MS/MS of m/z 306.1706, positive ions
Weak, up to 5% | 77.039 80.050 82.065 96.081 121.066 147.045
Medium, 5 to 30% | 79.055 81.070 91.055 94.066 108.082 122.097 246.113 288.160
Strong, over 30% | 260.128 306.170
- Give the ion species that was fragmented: [M+H]+
- What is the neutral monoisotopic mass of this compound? 305.1627
- Molecular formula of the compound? C17H23NO4
- Which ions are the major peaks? 288.160 C17H22NO3+; 260.128 C15H18NO3+; 94.066 C6H8N+
- Signature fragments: 77.039 = phenyl
- Functional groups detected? carboxylic acid, alcohol, tertiary amine, benzene ring, piperidine, pyrrolidine
- Structure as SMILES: c1cc(OCCN2C3CCC2C(C)C(O)C3)cc(C(=O)O)c1
- MS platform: Bruker timsTOF Pro 2
- CE: 20/40/60 eV combined
- CCS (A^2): 169.8
